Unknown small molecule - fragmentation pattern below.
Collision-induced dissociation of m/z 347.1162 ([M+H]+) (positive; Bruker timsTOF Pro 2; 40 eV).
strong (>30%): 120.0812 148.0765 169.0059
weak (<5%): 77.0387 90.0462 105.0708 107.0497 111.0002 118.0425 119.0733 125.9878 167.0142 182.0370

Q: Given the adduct [M+H]+, what is the neutral mass? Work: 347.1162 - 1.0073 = 346.1089 Da.
formula_candidates=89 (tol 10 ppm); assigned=C18H19ClN2O3; error=+1.5 ppm; rdbe=10
Main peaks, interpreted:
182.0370 C9H9ClNO+, loss of C9H11NO2
169.0059 C8H6ClO2+, loss of C10H14N2O
148.0765 C9H10NO+, loss of C9H10ClNO2
120.0812 C8H10N+, loss of C10H10ClNO3
107.0497 C7H7O+, loss of C11H13ClN2O2
Cleaved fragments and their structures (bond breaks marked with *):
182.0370 *CN(C)C(=O)c1ccc(Cl)cc1*
169.0059 *C(=O)c1ccc(Cl)cc1OC
148.0765 *Cc1ccc(C(=O)NC)cc1
120.0812 *c1ccc(CN(*)C)cc1
Our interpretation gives 4-chloro-2-methoxy-N-methyl-N-{[4-(methylcarbamoyl)phenyl]methyl}benzamide (C18H19ClN2O3): CNC(=O)c1ccc(CN(C)C(=O)c2ccc(Cl)cc2OC)cc1
